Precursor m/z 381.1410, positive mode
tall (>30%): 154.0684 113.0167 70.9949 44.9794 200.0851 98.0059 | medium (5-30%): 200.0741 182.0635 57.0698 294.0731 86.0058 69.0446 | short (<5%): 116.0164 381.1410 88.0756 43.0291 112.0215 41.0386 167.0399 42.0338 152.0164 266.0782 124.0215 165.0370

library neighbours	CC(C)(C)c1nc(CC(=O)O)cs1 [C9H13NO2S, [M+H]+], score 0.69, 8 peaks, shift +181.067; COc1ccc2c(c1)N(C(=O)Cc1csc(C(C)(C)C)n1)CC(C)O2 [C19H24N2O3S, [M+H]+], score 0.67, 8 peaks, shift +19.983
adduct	[M+H]+
candidate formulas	C17H24N4O2S2 (-0.9 ppm), C12H25ClN8S2 (+1.3 ppm), C19H25ClN2O2S (+3.1 ppm); 68 CHNOPSFCl formulas within 5 ppm
formula	C17H24N4O2S2
precursor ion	C17H25N4O2S2+
fragments	294.0731 C13H16N3OS2+; 200.0851 C8H14N3OS+; 182.0635 C9H12NOS+; 154.0684 C8H12NS+; 113.0167 C4H5N2S+; 98.0059 C4H4NS+; 86.0058 C3H4NS+; 57.0698 C4H9+
diagnostic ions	57.0698 = butyl cation
smiles	CC(C)(C)c1nc(CC(=O)Nc2nc(CN3CCOCC3)cs2)cs1
instrument	Orbitrap ID-X, MSn scans merged into one pseudo-MS2
collision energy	stepped or merged NCE 20/30/40/60
